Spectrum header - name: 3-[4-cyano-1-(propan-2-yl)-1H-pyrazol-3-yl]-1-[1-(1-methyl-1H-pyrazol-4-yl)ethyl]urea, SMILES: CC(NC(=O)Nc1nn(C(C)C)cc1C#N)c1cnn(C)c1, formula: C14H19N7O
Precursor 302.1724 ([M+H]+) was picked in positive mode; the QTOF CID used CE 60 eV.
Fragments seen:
* 135.031 | 4% (C5H3N4O+)
* 109.076 | 100% (C6H9N2+)
* 103.055 | 3%
* 94.053 | 5% (C5H6N2+)
* 93.044 | 3% (C5H5N2+)
* 92.050 | 2% (C6H6N+)
* 83.061 | 15% (C4H7N2+)
* 82.065 | 16%
* 81.045 | 4% (C4H5N2+)
* 80.050 | 6% (C5H6N+)
* 68.050 | 9%
* 67.042 | 10%
Ion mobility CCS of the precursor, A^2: 173.8
